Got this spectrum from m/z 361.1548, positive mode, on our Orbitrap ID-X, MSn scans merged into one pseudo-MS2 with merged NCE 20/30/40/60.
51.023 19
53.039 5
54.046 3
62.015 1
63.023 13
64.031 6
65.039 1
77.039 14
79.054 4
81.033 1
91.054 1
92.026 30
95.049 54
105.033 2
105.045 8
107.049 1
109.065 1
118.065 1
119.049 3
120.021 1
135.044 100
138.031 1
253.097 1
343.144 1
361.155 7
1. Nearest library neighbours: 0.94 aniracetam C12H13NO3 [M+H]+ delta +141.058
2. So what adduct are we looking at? [M+H]+
3. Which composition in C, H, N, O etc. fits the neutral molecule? C22H20N2O3
4. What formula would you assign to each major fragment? 135.044 C8H7O2+; 95.049 C6H7O+; 92.026 C6H4O+
5. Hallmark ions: 135.044 = methylenedioxybenzyl or methoxybenzoyl; 105.033 = benzoyl; 77.039 = phenyl
6. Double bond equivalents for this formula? 14
7. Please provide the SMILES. COc1ccccc1C(=O)Nc1cccc(NC(=O)c2cccc(C)c2)c1
